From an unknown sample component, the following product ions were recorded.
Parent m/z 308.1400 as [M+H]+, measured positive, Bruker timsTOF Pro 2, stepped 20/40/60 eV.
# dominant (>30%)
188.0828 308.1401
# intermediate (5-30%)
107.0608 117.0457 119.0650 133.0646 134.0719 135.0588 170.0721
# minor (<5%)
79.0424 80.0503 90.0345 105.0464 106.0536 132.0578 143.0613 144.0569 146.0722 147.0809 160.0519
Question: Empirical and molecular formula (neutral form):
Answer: C18H17N3O2
Question: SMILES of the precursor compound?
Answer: Cc1ccc2c(c1)CCC(c1nc(-c3cccnc3C)no1)O2
